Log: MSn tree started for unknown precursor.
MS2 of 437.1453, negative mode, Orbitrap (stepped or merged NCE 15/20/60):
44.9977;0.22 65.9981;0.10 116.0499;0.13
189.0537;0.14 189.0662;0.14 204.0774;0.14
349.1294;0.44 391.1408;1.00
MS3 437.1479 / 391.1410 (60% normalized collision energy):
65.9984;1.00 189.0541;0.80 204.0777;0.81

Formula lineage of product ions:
C22H21N4O6-, minus CH2O2 gives C21H19N4O4-
- What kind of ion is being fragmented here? [M+HCOO]-
- Which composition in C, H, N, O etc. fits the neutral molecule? C21H20N4O4
- Structure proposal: n1oc(C2Cc3ccccc3N2C(C)=O)nc1CC(=O)Nc1ccccc1OC
